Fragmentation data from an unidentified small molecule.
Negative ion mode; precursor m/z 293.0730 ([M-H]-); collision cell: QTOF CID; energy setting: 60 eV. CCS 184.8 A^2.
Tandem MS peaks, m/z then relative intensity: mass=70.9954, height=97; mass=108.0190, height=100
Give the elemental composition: C12H14N4O3S. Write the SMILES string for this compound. Cc1ncsc1C(=O)Nc1ccn(C(C)(C)C(=O)O)n1.
